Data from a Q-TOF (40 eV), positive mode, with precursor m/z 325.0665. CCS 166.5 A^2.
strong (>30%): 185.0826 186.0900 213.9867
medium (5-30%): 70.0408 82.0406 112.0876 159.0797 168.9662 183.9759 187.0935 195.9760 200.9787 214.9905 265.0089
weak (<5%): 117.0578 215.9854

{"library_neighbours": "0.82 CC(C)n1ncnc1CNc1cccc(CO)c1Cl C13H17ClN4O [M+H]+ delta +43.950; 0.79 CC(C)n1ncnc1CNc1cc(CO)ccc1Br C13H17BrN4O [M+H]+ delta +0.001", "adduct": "[M+H]+", "formula": "C13H17BrN4O", "precursor_ion": "C13H18BrN4O+", "fragments": "265.0089 C10H10BrN4+, 213.9867 C8H9BrNO+, 195.9760 C8H7BrN+, 185.0826 C10H9N4+, 70.0408 C2H4N3+", "smiles": "CC(C)n1ncnc1CNc1ccc(Br)c(CO)c1"}
